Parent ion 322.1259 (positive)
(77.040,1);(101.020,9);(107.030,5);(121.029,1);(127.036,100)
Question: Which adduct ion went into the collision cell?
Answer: [M+H]+
Question: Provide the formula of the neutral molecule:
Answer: C17H17F2NO3
Question: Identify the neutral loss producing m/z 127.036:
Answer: C10H13NO3
Question: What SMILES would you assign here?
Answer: CN(CCO)C(=O)c1ccc(OCc2ccc(F)c(F)c2)cc1
Question: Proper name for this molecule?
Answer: 4-[(3,4-difluorophenyl)methoxy]-N-(2-hydroxyethyl)-N-methylbenzamide
Question: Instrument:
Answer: Bruker timsTOF Pro 2
Question: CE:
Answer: 60 eV
Question: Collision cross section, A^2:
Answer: 180.7
